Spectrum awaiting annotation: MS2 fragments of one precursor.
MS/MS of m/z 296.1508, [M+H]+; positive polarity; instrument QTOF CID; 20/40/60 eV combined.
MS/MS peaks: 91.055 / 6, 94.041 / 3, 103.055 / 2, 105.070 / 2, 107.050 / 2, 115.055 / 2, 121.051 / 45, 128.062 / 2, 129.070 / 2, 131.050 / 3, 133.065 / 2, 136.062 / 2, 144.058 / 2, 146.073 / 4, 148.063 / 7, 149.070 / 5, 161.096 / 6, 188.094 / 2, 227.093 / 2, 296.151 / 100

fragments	161.096 C11H13O+; 148.063 C6H6N5+; 121.051 C5H5N4+
formula	C16H17N5O
smiles	COc1ccc(C2CCCN2c2ccc3nncn3n2)cc1
name	2-(4-methoxyphenyl)-1-{[1,2,4]triazolo[4,3-b]pyridazin-6-yl}pyrrolidine
